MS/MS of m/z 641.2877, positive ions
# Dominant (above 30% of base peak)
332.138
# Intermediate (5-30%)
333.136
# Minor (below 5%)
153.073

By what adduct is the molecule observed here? [2M+Na]+
Exact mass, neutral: 309.1489
Which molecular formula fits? C15H20FN3O3
Can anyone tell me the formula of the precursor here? C30H40F2N6NaO6+
What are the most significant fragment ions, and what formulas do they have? 332.138 C15H20FN3NaO3+
Instrument: Bruker timsTOF Pro 2
Collision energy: 40 eV
CCS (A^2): 240.8
